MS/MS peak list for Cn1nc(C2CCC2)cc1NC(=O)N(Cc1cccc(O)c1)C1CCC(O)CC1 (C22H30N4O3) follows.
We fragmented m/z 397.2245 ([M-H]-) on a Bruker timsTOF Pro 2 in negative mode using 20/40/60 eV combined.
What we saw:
397.2254 100 C22H29N4O3-
221.1378 41
220.1356 34 C13H18NO2-
106.0417 25 C5H4N3-
93.0330 16 C6H5O-
148.0534 11 C7H6N3O-
220.1290 9
CCS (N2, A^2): 215.2
